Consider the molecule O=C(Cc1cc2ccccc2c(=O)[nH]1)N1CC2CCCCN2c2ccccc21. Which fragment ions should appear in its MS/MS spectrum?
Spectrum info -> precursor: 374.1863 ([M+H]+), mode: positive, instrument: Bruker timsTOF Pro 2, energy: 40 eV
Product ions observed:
abundant [over 30%]: 158.0610 [C10H8NO+],189.1392 [C12H17N2+]
less abundant [5 to 30%]: 131.0511 [C9H7O+],132.0690 [C8H8N2+],187.1237 [C12H15N2+],188.1315 [C12H16N2+],215.1185 [C13H15N2O+]
low abundance [up to 5%]: 103.0548 [C8H7+],130.0659 [C9H8N+],186.0560 [C11H8NO2+]
Collision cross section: 193.2
